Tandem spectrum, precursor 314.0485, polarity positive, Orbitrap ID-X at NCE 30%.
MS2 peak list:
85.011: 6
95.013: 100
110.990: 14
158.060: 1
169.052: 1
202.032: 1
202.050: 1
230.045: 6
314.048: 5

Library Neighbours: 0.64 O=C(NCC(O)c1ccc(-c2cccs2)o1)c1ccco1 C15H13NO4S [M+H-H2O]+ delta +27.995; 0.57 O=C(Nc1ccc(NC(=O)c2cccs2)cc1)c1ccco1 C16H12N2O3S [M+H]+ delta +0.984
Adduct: [M+H]+
Neutral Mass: 313.0409
Candidate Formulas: C16H11NO4S (+1.1 ppm), C9H17ClN3O3PS (-1.4 ppm), C8H12F5NO4S (+1.6 ppm), C11H18Cl2NO3P (+3.5 ppm); 33 CHNOPSFCl formulas within 5 ppm
Formula: C16H11NO4S
Precursor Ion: C16H12NO4S+
Smiles: s1cccc1C(=O)Nc1cccc(OC(=O)c2ccco2)c1
